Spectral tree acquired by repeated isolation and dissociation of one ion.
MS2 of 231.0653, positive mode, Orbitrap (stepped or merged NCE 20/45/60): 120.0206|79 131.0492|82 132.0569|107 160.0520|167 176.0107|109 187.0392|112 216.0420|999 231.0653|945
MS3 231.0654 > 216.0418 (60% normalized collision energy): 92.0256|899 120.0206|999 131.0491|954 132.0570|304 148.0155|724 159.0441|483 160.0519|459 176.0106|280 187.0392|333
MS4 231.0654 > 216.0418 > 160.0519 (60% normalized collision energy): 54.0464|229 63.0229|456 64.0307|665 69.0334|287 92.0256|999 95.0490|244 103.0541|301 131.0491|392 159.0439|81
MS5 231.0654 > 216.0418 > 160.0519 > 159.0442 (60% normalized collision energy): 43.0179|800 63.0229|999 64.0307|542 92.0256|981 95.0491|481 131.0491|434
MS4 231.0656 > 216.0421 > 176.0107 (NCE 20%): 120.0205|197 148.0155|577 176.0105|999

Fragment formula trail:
C13H11O4+ -(CH3)-> C12H8O4+ -(C2O2)-> C10H8O2+ -(H)-> C10H7O2+
C13H11O4+ -(CH3)-> C12H8O4+ -(C3H4)-> C9H4O4+
Adduct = [M+H]+
Formula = C13H10O4
Np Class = Polyketides > Chromanes > Chromones
Smiles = COc1c2ccoc2cc2oc(C)cc(=O)c12
Name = Visnagin
Main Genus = Ammi
